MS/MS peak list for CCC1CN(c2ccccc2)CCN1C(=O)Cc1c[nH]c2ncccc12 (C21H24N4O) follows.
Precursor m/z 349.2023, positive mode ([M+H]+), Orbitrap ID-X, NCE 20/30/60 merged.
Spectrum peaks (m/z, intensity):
[349.202,287]; [202.097,34]; [191.154,665]; [189.139,46]; [161.071,42]; [160.100,28]; [159.055,89]; [148.112,88]; [133.076,60]; [132.081,25]; [132.068,101]; [131.060,999]; [120.081,53]; [119.060,29]; [106.065,41]; [104.049,28]
